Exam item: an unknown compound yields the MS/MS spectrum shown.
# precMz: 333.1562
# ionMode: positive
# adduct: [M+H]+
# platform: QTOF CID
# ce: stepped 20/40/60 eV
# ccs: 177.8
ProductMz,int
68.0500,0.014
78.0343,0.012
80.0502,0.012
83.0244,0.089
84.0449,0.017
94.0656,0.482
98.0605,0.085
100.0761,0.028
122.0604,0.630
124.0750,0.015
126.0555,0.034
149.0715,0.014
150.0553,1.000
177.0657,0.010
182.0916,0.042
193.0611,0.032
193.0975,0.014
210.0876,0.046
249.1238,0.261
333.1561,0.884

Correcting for [M+H]+, the parent compound comes out at 333.1562 - 1.0073 = 332.1489 Da.
Q: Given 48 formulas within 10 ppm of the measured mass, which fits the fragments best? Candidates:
C16H20N4O4 +1.4 ppm, 100%
C11H21ClN8O2 +4.0 ppm, 100%
C10H21N8O3P +4.5 ppm, 100%
Rather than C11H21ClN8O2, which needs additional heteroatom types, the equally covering C16H20N4O4 is selected (+1.4 ppm, RDBE 9).
So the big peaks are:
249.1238 C13H17N2O3+, loss of C3H4N2O
210.0876 C9H12N3O3+, loss of C7H9NO
182.0916 C8H12N3O2+, loss of C8H9NO2
150.0553 C8H8NO2+, loss of C8H13N3O2
126.0555 C6H8NO2+, loss of C10H13N3O2
122.0604 C7H8NO+, loss of C9H13N3O3
98.0605 C5H8NO+, loss of C11H13N3O3
94.0656 C6H8N+, loss of C10H13N3O4
83.0244 C3H3N2O+, loss of C13H18N2O3
All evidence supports C16H20N4O4 with the connectivity C1CC1c1nc(C)c(C(=O)N2CCOC(C)C2c2nc(C)no2)o1.
